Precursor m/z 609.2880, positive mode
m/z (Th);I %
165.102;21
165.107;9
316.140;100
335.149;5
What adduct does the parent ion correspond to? [2M+Na]+. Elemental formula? C13H19N5O3. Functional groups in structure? lactam; methoxy; urea; piperazine; pyrimidine. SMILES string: COc1nccc(NC(=O)N2CCNC(=O)C2C(C)C)n1. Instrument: Bruker timsTOF Pro 2. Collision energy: 40 eV. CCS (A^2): 223.6.
